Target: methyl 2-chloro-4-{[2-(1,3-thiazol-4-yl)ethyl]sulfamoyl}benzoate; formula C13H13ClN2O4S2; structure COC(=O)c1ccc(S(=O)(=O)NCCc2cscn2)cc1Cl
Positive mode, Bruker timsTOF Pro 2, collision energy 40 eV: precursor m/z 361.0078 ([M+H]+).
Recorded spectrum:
85.0108[30] 98.0062[9] 99.0140[27] 100.0215[12] 112.0219[100] 125.0172[17]
126.0250[34] 136.9795[22] 153.9817[5] 169.0057[20] 185.9547[4] 188.9781[4]
216.9724[11] 265.0208[7]
CCS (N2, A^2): 182.5
